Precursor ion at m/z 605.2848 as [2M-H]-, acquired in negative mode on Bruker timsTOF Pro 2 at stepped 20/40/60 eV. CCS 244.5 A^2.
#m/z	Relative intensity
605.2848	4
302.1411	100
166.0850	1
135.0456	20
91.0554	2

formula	C17H21NO4
fragments	302.1411 C17H20NO4-, 135.0456 C8H7O2-
smiles	O=C(Cc1ccc(C(=O)O)cc1)NC1CC2CCC(C1)C2O
name	4-({[(1R,3R,5S,8S)-8-hydroxybicyclo[3.2.1]octan-3-yl]carbamoyl}methyl)benzoic acid
